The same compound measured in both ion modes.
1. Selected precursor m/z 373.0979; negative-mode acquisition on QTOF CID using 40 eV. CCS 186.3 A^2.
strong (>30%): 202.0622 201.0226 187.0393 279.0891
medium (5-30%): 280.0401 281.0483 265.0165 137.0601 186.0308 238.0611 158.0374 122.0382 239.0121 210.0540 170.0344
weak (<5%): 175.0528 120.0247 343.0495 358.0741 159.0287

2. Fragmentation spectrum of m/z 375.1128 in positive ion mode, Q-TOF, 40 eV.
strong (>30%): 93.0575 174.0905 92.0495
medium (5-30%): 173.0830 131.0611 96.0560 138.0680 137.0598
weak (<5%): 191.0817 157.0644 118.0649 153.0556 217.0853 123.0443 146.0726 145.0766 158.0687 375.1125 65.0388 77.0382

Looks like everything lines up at 374.1052 from 373.0979 as [M-H]-, 374.1055 from 375.1128 as [M+H]+ neutral.
Formula	C17H18N4O4S
Fragments	from the [M-H]- precursor, 280.0401 C11H10N3O4S-, 201.0226 C8H9O4S-, 137.0601 C8H9O2-, 120.0247 C2H6N3OS-
Smiles	COc1ccc(S(=O)(=O)Nc2ccn(Cc3ccccn3)n2)cc1OC
